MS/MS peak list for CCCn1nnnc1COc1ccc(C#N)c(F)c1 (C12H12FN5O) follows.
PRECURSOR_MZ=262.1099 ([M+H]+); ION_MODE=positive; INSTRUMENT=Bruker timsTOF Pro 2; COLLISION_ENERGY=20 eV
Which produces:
85.051[6%],138.036[41%],150.036[21%],164.062[3%],177.047[100%],219.093[5%],220.064[44%],262.111[13%]
Collision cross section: 166.4
